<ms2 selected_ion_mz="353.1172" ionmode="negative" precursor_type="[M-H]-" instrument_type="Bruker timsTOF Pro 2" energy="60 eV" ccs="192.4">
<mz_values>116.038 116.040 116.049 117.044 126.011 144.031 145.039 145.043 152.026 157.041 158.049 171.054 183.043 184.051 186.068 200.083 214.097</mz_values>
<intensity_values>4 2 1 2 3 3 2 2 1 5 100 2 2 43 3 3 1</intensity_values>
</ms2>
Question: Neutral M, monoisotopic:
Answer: 354.1247
Question: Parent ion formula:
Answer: C19H18ClN4O-
Question: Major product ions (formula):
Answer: 184.051 C10H6N3O-; 157.041 C9H5N2O-; 116.038 C7H4N2-
Question: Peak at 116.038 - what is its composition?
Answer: C7H4N2-
Question: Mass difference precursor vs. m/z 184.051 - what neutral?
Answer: C9H12ClN
Question: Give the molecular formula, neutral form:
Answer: C19H19ClN4O
Question: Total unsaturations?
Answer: 12
Question: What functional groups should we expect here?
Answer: tertiary amine; aniline nitrogen; benzene ring; piperazine; pyrimidine; aryl chloride
Question: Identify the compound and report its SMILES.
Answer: O=c1[nH]c(CN2CCN(c3cccc(Cl)c3)CC2)nc2ccccc12
